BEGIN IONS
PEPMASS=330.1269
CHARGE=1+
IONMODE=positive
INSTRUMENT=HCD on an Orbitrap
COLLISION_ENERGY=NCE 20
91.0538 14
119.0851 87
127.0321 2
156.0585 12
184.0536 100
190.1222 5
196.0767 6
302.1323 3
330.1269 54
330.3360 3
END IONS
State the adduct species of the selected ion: [M+H]+. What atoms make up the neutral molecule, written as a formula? C17H19N3O2S. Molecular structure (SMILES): CCC(C(=O)N1CCN(c2nccs2)C(=O)C1)c1ccccc1. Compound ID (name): 4-(2-phenylbutanoyl)-1-(1,3-thiazol-2-yl)piperazin-2-one.
